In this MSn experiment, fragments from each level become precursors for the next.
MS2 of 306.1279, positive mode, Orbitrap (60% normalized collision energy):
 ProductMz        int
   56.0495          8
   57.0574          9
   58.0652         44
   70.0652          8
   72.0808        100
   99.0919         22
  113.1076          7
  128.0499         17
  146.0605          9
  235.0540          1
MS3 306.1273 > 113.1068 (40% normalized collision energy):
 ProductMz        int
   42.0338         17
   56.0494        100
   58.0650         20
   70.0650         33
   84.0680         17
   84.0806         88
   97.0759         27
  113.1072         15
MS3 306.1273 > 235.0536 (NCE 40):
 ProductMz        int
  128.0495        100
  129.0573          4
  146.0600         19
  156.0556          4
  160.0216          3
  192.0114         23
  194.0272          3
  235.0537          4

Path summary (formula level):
C15H20N3O2S+ -(C9H7NO2S)-> C6H13N2+
C15H20N3O2S+ -(C4H9N)-> C11H11N2O2S+
ADDUCT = [M+H]+
FORMULA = C15H19N3O2S
SMILES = O=S(=O)(c1cccc2cccnc12)N1CCN(CC)CC1
